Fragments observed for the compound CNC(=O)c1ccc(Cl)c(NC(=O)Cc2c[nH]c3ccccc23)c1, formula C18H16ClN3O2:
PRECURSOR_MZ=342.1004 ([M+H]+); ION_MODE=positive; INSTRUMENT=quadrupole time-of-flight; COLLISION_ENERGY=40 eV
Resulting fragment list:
77.0394;4 | 117.0685;7 | 130.0647;100 | 158.0607;2 | 192.0791;4 | 219.0909;4 | 220.1004;10 | 275.0812;6
